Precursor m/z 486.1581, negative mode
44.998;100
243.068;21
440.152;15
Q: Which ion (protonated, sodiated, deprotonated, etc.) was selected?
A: [M+HCOO]-
Q: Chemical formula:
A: C25H20FN5O2
Q: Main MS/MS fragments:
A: 440.152 C25H19FN5O2-
Q: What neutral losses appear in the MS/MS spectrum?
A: CH2O2 (formic acid from the adduct) to 440.152
Q: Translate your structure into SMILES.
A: O=C(NCCn1ncc2c(=O)n(Cc3ccc(F)cc3)cnc21)c1cccc2ccccc12
Q: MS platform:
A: Orbitrap ID-X
Q: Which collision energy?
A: NCE 15
